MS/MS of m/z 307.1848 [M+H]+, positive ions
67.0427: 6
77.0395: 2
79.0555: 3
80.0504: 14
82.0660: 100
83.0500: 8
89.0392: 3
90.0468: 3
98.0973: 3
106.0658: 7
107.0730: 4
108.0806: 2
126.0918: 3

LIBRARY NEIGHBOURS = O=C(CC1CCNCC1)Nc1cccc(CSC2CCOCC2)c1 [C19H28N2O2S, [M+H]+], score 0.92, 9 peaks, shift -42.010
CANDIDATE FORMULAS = C22H23F (-2.8 ppm), C17H26N2OS (+3.1 ppm), C9H22F4N6O (-5.2 ppm); 20 CHNOPSFCl formulas within 10 ppm
FORMULA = C17H26N2OS
FRAGMENTS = 106.0658 C7H8N+; 83.0500 C5H7O+; 82.0660 C5H8N+; 80.0504 C5H6N+; 67.0427 C4H5N+
RDBE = 6
SMILES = CC(C)SCc1cccc(NC(=O)CC2CCNCC2)c1
NAME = 2-(piperidin-4-yl)-N-{3-[(propan-2-ylsulfanyl)methyl]phenyl}acetamide
INSTRUMENT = Bruker timsTOF Pro 2
COLLISION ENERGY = 60 eV
CCS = 183.5
